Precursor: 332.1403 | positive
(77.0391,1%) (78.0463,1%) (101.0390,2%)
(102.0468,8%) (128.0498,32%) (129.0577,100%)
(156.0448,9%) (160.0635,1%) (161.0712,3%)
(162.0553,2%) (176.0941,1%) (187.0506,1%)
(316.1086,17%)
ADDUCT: [M+H]+
NEUTRAL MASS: 331.1321
CANDIDATE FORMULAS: C13H17N9S (+0.8 ppm), C10H18FN9OS (-2.7 ppm), C19H22ClNO2 (-2.7 ppm), C20H17N3O2 (+2.9 ppm), C17H18F5N (-8.8 ppm); 54 CHNOPSFCl formulas within 10 ppm
FORMULA: C20H17N3O2
RDBE: 14
SMILES: c1cc(NC(=O)c2cccc3ncccc23)cc2nc(C(C)C)oc12
INSTRUMENT: Bruker timsTOF Pro 2
COLLISION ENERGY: 60 eV
CCS: 191.7
